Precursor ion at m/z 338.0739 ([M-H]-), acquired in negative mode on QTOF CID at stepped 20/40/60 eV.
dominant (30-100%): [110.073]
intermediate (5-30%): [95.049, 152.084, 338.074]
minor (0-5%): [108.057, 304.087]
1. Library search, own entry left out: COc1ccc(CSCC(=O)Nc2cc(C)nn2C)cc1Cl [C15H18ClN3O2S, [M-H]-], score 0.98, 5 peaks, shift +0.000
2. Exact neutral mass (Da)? 339.0808
3. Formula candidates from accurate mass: C15H18ClN3O2S (+1.0 ppm), C8H14F5N5O2S (+6.9 ppm), C13H17ClF3N3S (+8.2 ppm), C11H14ClN9S (+9.0 ppm), C10H16ClF2N7S (-9.7 ppm); 90 CHNOPSFCl formulas within 10 ppm
4. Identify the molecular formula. C15H18ClN3O2S
5. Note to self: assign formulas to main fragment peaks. 152.084 C7H10N3O-; 110.073 C5H8N3-
6. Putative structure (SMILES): COc1ccc(Cl)c(CSCC(=O)Nc2cc(C)nn2C)c1
